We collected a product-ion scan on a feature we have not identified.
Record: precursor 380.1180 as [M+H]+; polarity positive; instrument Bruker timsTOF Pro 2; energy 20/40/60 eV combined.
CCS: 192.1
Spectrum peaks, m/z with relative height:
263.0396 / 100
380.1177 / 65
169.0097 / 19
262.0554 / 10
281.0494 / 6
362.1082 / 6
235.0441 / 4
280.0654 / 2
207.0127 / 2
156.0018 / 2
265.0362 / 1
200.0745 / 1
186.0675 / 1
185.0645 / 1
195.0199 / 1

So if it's [M+H]+, the molecule itself is 380.1180 - 1.0073 = 379.1107 Da.
Elemental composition C18H19ClFN3O3 (+2.2 ppm, RDBE 10), picked from 125 formulas within 10 ppm.
Fragment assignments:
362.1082 C18H18ClFN3O2+, loss of water (H2O)
263.0396 C13H9ClFN2O+, loss of C5H11NO2
262.0554 C13H10ClFN3+, loss of C5H10O3
235.0441 C12H9ClFN2+, loss of C6H11NO3
Spectrum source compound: c12c(c(C(=O)NC3(CO)CCOC3)nn1-c1ccc(Cl)cc1F)CCC2, C18H19ClFN3O3.
